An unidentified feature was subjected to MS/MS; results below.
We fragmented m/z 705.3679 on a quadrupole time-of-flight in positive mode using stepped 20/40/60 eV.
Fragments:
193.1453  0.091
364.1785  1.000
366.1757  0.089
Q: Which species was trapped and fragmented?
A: [2M+Na]+
Q: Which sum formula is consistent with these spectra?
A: C15H27N5O2S
Q: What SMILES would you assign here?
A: CCn1ncnc1CN1CCCC(S(=O)(=O)NC2CCCC2)C1
